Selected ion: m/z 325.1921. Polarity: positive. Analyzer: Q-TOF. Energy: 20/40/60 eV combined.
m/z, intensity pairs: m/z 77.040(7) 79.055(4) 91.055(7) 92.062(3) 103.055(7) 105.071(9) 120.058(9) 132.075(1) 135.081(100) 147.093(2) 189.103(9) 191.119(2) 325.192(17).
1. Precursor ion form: [M+H]+
2. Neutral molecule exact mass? 324.1838
3. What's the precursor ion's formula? C20H25N2O2+
4. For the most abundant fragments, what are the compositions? 189.103 C11H13N2O+; 135.081 C9H11O+; 120.058 C8H8O+; 105.071 C8H9+; 103.055 C8H7+
5. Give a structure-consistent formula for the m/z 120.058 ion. C8H8O+
6. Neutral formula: C20H24N2O2
7. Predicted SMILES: COc1cc(CN2CCc3c(cccc3NC(C)=O)C2)ccc1C
